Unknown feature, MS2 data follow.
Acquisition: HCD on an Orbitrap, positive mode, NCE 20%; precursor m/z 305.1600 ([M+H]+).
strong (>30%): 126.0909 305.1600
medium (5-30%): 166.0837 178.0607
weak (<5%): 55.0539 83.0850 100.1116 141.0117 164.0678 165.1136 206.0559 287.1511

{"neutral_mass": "304.1535", "precursor_ion": "C15H21N4O3+", "fragments": "178.0607 C8H8N3O2+, 126.0909 C7H12NO+, 100.1116 C6H14N+, 83.0850 C6H11+", "formula": "C15H20N4O3", "rdbe": "8", "groups": "amide; piperidine; pyrimidine", "smiles": "CC1CCN(C(=O)C(=O)N2CCc3c(nc[nH]c3=O)C2)CC1"}
